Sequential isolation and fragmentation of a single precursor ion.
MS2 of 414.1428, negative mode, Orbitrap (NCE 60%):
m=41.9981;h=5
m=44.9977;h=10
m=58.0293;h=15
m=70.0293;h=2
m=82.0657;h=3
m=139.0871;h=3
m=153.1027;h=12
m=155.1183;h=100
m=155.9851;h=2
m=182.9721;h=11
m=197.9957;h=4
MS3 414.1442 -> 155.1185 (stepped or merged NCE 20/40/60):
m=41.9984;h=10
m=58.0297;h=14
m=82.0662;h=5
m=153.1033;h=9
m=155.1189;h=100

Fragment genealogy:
C18H25ClN3O6- -(C10H10ClNO5)-> C8H15N2O-
ADDUCT	[M+HCOO]-
FORMULA	C17H24ClN3O4
SMILES	COc1cc(NC(=O)N2CCCC(CNC(C)=O)C2)c(OC)cc1Cl
